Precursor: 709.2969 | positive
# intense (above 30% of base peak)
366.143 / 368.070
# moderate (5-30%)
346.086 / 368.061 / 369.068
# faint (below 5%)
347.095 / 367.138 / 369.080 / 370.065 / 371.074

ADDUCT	[2M+Na]+
FORMULA	C18H21N3O4
FRAGMENTS	366.143 C18H21N3NaO4+
INSTRUMENT	Bruker timsTOF Pro 2
COLLISION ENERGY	40 eV
CCS	253.1
